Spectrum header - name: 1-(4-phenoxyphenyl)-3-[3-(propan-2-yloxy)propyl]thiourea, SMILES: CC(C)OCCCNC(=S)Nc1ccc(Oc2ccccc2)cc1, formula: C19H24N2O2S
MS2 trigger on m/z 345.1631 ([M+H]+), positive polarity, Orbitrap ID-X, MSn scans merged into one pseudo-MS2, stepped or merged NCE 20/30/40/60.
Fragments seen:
58.0651|389 73.0105|49 76.0756|234 90.0371|432 93.0572|168 118.0320|80 118.1225|352 135.0136|49 186.0912|178 228.0479|47 285.1057|999 345.1632|139
